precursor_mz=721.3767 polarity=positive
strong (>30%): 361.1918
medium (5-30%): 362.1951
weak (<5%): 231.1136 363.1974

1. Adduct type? [2M+H]+
2. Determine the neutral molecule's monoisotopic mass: 360.1838
3. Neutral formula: C23H24N2O2
4. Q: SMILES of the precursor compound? CCCN(C(=O)c1cc2ccccc2c(=O)[nH]1)C1CCc2ccccc2C1
5. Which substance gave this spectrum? 1-oxo-N-propyl-N-(1,2,3,4-tetrahydronaphthalen-2-yl)-1,2-dihydroisoquinoline-3-carboxamide
6. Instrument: Bruker timsTOF Pro 2
7. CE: 20 eV
8. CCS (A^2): 280.9
